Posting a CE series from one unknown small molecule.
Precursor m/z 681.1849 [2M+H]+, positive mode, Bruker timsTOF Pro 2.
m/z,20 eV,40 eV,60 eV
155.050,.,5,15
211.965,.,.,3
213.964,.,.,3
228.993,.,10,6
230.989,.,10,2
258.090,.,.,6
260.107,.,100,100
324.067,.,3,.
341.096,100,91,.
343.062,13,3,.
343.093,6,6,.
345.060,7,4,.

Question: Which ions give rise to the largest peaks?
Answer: 260.107 C18H14NO+, 155.050 C11H7O+
Question: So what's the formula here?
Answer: C18H16N2O3S
Question: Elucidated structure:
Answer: Cc1ccc(NC(=O)c2ccc3ccccc3c2)cc1S(N)(=O)=O
